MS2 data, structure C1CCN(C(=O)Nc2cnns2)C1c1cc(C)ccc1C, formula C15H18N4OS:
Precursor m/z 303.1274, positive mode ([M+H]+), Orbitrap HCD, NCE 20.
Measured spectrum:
70.0651 13
102.0120 8
127.9913 4
133.0648 100
159.1168 16
176.1434 28
197.0493 2
202.1227 5
303.1273 79
